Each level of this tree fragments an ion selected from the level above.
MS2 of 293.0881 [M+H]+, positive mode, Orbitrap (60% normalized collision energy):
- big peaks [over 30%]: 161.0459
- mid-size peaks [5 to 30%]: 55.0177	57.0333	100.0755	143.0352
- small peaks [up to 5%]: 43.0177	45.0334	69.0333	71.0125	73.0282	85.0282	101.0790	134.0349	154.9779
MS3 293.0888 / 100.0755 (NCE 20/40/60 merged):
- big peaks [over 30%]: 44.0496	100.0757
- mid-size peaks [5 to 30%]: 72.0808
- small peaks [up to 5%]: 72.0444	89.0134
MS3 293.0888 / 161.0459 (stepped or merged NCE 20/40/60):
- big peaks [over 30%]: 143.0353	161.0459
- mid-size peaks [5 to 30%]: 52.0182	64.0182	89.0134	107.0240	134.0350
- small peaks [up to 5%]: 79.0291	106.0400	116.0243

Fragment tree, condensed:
C12H13N4O5+, minus C5H8O4 gives C7H5N4O+
State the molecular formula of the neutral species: C12H12N4O5. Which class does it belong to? Nucleosides, nucleotides, and analogues > Pyrrolopyrimidine nucleosides and nucleotides. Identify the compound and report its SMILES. [nH]1cnc2c(c(C#N)cn2C2OC(CO)C(O)C2O)c1=O. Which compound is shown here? Jaspamycin.
